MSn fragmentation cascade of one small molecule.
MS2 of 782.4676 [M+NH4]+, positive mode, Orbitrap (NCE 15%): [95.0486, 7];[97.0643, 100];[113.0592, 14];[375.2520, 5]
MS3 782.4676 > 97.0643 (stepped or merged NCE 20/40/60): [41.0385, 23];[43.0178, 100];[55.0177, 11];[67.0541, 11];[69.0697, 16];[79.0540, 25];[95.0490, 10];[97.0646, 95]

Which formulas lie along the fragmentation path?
C41H68NO13+ -(C35H59NO12)-> C6H9O+
{"formula": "C41H64O13", "class": "Steroids and steroid derivatives / Steroid lactones", "np_class": "Terpenoids / Steroids", "smiles": "CC1OC(OC2C(O)CC(OC3C(O)CC(OC4CCC5(C)C(CCC6C5CCC5(C)C(C7=CC(=O)OC7)CCC65O)C4)OC3C)OC2C)CC(O)C1O", "name": "digitoxin", "reported_from": "Digitalis lanata, Digitalis purpurea, among others"}
